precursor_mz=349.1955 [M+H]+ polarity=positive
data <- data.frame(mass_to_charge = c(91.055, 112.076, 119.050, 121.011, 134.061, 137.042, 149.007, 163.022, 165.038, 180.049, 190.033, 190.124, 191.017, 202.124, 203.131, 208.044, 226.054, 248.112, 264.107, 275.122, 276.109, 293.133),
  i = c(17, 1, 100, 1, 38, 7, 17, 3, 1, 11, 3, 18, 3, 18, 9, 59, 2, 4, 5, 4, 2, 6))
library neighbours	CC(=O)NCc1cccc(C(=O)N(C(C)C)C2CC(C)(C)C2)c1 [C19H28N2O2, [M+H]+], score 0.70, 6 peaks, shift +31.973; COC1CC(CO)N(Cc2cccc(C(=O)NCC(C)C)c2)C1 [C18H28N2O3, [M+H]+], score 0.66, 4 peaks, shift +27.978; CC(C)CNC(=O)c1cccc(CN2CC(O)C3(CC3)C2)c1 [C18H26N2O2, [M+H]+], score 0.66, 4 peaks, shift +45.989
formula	C19H28N2O2S
fragments	208.044 C10H10NO2S+; 134.061 C8H8NO+; 119.050 C8H7O+
smiles	CC(C)(C)NC(=O)CSCc1cccc(C(=O)N2CCCCC2)c1
instrument	Bruker timsTOF Pro 2
collision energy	40 eV
ccs	184.3
